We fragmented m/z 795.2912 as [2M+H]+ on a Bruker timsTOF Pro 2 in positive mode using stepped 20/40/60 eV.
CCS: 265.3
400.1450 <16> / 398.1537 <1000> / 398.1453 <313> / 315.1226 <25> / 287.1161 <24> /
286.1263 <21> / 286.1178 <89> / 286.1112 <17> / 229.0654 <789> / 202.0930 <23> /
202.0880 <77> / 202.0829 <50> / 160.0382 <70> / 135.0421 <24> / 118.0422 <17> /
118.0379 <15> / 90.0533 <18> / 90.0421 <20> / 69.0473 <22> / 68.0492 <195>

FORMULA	C21H20FN3O4
GROUPS	amide, alcohol, benzene ring, pyrrolidine, aryl fluoride
SMILES	Cc1nnc(C2CC(O)CN2C(=O)c2cccc(COc3cccc(F)c3)c2)o1
